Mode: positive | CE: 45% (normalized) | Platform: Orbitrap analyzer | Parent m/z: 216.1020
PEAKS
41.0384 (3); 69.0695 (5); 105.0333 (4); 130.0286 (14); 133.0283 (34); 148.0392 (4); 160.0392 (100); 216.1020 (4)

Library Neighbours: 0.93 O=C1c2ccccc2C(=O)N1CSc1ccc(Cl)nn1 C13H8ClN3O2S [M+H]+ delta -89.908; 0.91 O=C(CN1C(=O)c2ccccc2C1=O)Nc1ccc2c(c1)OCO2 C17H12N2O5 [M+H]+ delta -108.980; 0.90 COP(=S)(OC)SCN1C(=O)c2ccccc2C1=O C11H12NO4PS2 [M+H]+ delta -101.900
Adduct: [M+H-H2O]+
Formula: C13H15NO3
Fragments: 160.0392 C9H6NO2+; 148.0392 C8H6NO2+; 133.0283 C8H5O2+; 130.0286 C8H4NO+; 105.0333 C7H5O+; 69.0695 C5H9+; 41.0384 C3H5+
Diagnostic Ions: 105.0333 = benzoyl
Rdbe: 7
Smiles: O=C(O)c1ccccc1C(=O)N1CCCCC1
